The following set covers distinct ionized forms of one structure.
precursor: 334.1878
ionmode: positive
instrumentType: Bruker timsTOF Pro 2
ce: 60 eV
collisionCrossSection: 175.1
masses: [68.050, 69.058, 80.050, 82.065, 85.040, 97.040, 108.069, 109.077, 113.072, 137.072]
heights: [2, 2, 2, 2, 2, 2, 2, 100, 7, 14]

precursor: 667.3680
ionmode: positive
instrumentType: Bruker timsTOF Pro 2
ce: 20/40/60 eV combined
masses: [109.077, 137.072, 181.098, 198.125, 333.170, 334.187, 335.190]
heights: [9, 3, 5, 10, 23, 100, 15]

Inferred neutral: 333.1805 from 334.1878 as [M+H]+, 333.1804 from 667.3680 as [2M+H]+
FORMULA: C16H23N5O3
FRAGMENTS: from the [M+H]+ precursor, 137.072 C7H9N2O+; 113.072 C5H9N2O+; 109.077 C6H9N2+
SMILES: CCn1cc(OC2COCC2NC(=O)Cc2c(C)n[nH]c2C)cn1
